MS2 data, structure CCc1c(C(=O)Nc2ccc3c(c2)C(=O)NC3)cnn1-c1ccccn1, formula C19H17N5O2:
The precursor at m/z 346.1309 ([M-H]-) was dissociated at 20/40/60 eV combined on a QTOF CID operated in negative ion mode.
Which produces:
| m/z | rel. int. | ion |
|---|---|---|
| 147.057 | 100 | C8H7N2O- |
| 346.131 | 95 | C19H16N5O2- |
| 93.046 | 39 | C5H5N2- |
| 172.088 | 26 | C10H10N3- |
| 198.067 | 17 | C11H8N3O- |
| 78.035 | 8 | C5H4N- |
| 173.036 | 7 | C9H5N2O2- |
| 224.083 | 5 | C13H10N3O- |
| 117.046 | 3 | C7H5N2- |
CCS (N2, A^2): 190.9
